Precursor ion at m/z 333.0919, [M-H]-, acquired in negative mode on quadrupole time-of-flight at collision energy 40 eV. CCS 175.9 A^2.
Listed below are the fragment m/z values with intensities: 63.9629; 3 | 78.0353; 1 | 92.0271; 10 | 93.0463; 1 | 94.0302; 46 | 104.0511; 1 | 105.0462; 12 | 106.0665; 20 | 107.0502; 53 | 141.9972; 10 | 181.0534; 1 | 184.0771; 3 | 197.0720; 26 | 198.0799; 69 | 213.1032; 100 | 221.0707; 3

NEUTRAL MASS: 334.0987
PRECURSOR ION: C16H17N2O4S-
FRAGMENTS: 141.9972 C5H4NO2S-; 107.0502 C7H7O-; 106.0665 C7H8N-; 92.0271 C6H4O-; 63.9629 O2S-
FORMULA: C16H18N2O4S
GROUPS: amide, methoxy, benzene ring, pyridine
SMILES: COc1cccc(CNC(=O)C(C)S(=O)(=O)c2ccccn2)c1
